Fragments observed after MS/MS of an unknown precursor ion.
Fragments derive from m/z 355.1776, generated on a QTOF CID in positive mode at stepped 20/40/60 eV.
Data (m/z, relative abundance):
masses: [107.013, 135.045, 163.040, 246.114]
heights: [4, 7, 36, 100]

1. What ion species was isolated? [M+H]+
2. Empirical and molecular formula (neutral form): C19H22N4O3
3. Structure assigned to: 4-cyclopropyl-1-{[(2S)-1-(2,3-dihydro-1,4-benzodioxine-6-carbonyl)pyrrolidin-2-yl]methyl}-1H-1,2,3-triazole
4. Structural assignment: O=C(c1ccc2c(c1)OCCO2)N1CCCC1Cn1cc(C2CC2)nn1
